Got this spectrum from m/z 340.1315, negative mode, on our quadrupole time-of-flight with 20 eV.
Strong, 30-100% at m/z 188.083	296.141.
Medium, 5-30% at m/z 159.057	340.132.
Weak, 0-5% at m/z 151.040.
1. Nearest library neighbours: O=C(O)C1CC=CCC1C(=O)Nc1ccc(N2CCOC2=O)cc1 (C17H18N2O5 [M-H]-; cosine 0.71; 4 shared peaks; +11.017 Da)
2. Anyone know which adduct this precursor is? [M-H]-
3. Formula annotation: C18H19N3O4
4. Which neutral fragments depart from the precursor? CO2 (carbon dioxide) to 296.141
5. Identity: 3-methyl-5-(1-{methyl[(4-oxo-3,4-dihydroquinazolin-2-yl)methyl]amino}ethyl)furan-2-carboxylic acid
6. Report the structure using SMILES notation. Cc1cc(C(C)N(C)Cc2nc3ccccc3c(=O)[nH]2)oc1C(=O)O
